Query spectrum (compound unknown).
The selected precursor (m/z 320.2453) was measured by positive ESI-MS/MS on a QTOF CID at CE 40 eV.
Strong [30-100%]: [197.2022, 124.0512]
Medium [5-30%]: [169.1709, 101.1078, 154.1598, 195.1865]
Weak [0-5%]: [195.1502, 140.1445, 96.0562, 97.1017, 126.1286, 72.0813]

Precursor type [M+H]+; M(neutral) = 320.2453 - 1.0073 = 319.2380 Da.
10 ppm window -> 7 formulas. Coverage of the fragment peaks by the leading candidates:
C14H30FN5O2 -1.0 ppm, 58%
C17H29N5O +2.5 ppm, 100%
C15H34N3O2P -2.6 ppm, 58%
best_formula=C17H29N5O ppm_error=+2.5 rdbe=6
What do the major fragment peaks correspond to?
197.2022 C12H25N2+, loss of C5H5N3O
169.1709 C10H21N2+, loss of C7H9N3O
154.1598 C10H20N+, loss of C7H10N4O
124.0512 C5H6N3O+, loss of C12H24N2
101.1078 C5H13N2+, loss of C12H17N3O
Parts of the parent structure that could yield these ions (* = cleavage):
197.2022 *N1CCCN(CC2CCCCC2)CC1
124.0512 *C(=O)Nc1ccn(C)n1
101.1078 *N1CCCN(*)CC1
Assigned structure Cn1ccc(NC(=O)N2CCCN(CC3CCCCC3)CC2)n1; molecular formula C17H29N5O.
